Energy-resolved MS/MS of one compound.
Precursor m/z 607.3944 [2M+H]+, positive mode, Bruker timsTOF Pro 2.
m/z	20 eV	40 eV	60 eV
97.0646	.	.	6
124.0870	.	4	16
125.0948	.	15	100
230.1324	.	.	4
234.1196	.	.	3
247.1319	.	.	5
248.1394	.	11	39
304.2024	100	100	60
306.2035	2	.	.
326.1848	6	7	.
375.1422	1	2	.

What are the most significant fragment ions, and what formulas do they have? 304.2024 C17H26N3O2+; 248.1394 C13H18N3O2+; 124.0870 C6H10N3+
Elemental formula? C17H25N3O2
SMILES: CCn1c(C)nnc1COc1ccc(OC)cc1C(C)(C)C
